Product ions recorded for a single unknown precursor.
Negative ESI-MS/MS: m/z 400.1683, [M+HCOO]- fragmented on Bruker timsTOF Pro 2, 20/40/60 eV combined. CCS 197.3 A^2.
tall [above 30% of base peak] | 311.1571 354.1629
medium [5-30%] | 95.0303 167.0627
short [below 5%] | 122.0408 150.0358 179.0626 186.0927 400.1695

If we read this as [M+HCOO]-, the neutral should be 400.1683 - 44.9982 = 355.1701 Da.
Tolerance 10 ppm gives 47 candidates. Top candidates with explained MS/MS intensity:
C13H22FN9S -0.5 ppm, 100%
C20H22FN3O2 +1.4 ppm, 100%
C17H23F2N3O3 -1.8 ppm, 100%
C18H21F4N3 +8.3 ppm, 100%
C15H20F3N7 -8.8 ppm, 100%
Coverage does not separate C20H22FN3O2 from C18H21F4N3; the formula is C20H22FN3O2 (+1.4 ppm, RDBE 11).
Main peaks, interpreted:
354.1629 C20H21FN3O2-, loss of formic acid from the adduct (CH2O2)
311.1571 C19H20FN2O-, loss of C2H3NO3
167.0627 C8H8FN2O-, loss of C13H15NO3
122.0408 C7H5FN-, loss of C14H18N2O4
95.0303 C6H4F-, loss of C15H19N3O4
For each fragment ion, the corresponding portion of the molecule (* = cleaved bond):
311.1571 *C(NC(=O)NCC1(c2ccccc2C)CC1)c1ccc(F)cc1
167.0627 *NC(C(N)=O)c1ccc(F)cc1
122.0408 *NC(*)c1ccc(F)cc1
95.0303 *c1ccc(F)cc1
The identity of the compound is Cc1ccccc1C1(CNC(=O)NC(C(N)=O)c2ccc(F)cc2)CC1, formula C20H22FN3O2.
